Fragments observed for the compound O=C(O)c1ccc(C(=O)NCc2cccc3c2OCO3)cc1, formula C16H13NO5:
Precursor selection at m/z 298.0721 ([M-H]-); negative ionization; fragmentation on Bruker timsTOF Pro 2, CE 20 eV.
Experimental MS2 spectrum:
93.0354[21] C6H5O-
116.0499[2] C8H6N-
120.0453[13] C7H6NO-
121.0293[67] C7H5O2-
148.0398[4] C8H6NO2-
151.0402[3] C8H7O3-
160.0401[27] C9H6NO2-
224.0720[24] C14H10NO2-
226.0872[15] C14H12NO2-
239.0597[10] C14H9NO3-
254.0822[73] C15H12NO3-
298.0725[100] C16H12NO5-
Ion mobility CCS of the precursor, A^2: 182.4
